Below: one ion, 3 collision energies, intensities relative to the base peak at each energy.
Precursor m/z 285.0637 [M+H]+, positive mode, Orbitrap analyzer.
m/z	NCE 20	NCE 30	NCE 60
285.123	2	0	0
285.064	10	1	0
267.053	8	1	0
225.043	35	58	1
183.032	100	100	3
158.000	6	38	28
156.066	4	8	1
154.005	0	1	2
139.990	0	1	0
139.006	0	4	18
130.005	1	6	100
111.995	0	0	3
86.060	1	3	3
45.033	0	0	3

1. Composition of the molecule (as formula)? C12H13ClN2O4
2. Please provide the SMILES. O=C(O)CC1COCCN1C(=O)c1ccc(Cl)cn1
